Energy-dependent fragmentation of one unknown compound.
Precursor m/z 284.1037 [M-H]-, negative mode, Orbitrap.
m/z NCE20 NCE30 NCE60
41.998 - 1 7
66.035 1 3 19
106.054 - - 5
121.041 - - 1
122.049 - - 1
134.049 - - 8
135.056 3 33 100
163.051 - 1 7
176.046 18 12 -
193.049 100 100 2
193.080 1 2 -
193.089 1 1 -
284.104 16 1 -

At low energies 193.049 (C8H7N3O3-) dominates the spectrum; 135.056 (C7H7N2O-) does so at high energies.
What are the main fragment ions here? 193.049 C8H7N3O3-, 176.046 C8H6N3O2-, 135.056 C7H7N2O-. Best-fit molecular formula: C15H15N3O3. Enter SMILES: O=C(NOCc1ccccc1)c1cnc(C2CC2)[nH]c1=O.
